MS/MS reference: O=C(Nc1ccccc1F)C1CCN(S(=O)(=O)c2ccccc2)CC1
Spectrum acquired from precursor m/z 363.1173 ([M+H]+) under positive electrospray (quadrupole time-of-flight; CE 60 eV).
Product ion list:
{77.0397;1.000 141.0013;0.185 82.0661;0.103(C5H8N+) 112.0560;0.029(C6H7FN+) 111.0487;0.023}
Ion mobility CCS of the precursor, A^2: 179.2
